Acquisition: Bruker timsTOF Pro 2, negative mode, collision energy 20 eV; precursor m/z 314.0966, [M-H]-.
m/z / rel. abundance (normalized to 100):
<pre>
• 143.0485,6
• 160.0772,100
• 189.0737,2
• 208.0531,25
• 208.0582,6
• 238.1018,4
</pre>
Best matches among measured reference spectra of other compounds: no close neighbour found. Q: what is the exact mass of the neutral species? 315.1041. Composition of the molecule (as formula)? C16H17N3O2S. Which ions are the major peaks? 160.0772 C10H10NO-, 143.0485 C10H7O-. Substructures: urea, benzene ring, furan, thiazole. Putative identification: 1-[(1R)-1-(1-benzofuran-2-yl)ethyl]-3-[(5-methyl-1,3-thiazol-2-yl)methyl]urea. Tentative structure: Cc1cnc(CNC(=O)NC(C)c2cc3ccccc3o2)s1.
